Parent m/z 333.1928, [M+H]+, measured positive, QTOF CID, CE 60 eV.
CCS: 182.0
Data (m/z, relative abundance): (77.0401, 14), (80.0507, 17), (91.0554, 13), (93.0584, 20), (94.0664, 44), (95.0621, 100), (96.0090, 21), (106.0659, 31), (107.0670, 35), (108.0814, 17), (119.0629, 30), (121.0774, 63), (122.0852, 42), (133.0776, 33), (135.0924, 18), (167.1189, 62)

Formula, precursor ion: C17H25N4O3+. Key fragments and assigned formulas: 167.1189 C9H15N2O+, 122.0852 C7H10N2+, 121.0774 C7H9N2+, 95.0621 C5H7N2+, 94.0664 C6H8N+. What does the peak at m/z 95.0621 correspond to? C5H7N2+. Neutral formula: C17H24N4O3. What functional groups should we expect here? amide; pyrazole. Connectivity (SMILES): CC(C)c1nocc1C(=O)NCC1CCCOC1c1ccnn1C.
